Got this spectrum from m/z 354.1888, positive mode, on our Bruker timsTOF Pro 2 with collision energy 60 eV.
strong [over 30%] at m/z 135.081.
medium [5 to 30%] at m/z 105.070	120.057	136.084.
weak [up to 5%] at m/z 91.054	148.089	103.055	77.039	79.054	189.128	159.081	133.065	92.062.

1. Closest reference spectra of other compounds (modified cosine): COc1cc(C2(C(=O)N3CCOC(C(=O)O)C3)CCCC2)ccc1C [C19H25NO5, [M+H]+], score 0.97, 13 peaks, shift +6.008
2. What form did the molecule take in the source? [M+H]+
3. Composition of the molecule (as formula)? C19H25F2NO3
4. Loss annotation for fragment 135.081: C10H15F2NO2
5. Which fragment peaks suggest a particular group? 77.039 = phenyl
6. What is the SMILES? COc1cc(C2(C(=O)N3CCC(OC(F)F)C3)CCCC2)ccc1C
